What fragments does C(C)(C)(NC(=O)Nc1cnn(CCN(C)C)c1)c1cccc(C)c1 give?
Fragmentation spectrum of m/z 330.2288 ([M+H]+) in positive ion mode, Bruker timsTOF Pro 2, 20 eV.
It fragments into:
	72.0818 : 13 C4H10N+
	133.1017 : 31 C10H13+
	181.1093 : 5 C8H13N4O+
	198.1354 : 80 C8H16N5O+
	330.2289 : 100 C18H28N5O+
CCS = 189.5
